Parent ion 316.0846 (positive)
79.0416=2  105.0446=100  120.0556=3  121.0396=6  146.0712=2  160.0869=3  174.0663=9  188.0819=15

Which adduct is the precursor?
[M+H]+
Give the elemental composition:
C16H14ClN3O2
Write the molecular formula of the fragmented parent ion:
C16H15ClN3O2+
Which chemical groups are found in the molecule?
benzene ring, pyridine, aryl chloride
Identify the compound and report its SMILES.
CC(C)(Oc1ccc(Cl)cc1)c1nc(-c2ccncc2)no1
Instrument:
Orbitrap ID-X
Collision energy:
NCE 60%
